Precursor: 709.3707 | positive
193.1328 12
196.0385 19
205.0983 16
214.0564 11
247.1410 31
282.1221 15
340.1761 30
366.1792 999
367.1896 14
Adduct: [2M+Na]+
Formula: C19H25N3O3
Groups: amide; alcohol; tertiary amine; nitrile; benzene ring; piperazine
Smiles: CC(Oc1ccccc1C#N)C(=O)N1CCN(C2CCCC2O)CC1
Name: 2-({1-[4-(2-hydroxycyclopentyl)piperazin-1-yl]-1-oxopropan-2-yl}oxy)benzonitrile
Instrument: Bruker timsTOF Pro 2
Collision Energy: 60 eV
Ccs: 272.1
